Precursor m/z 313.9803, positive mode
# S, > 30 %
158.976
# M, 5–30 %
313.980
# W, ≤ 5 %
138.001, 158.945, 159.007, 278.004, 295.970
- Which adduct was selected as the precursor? [M+H]+
- Formulas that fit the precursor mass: C13H9Cl2NO2S (-0.3 ppm), C12H9ClNO3PS (+0.3 ppm), C11H5ClFN3O3S (+1.9 ppm); 34 CHNOPSFCl formulas within 5 ppm
- Elemental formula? C13H9Cl2NO2S
- What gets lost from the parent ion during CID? H2O (water) to 295.970
- Top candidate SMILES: c1(Cl)ccc(CSc2ncccc2C(=O)O)c(Cl)c1
- Instrument: Orbitrap ID-X
- Collision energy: NCE 20%
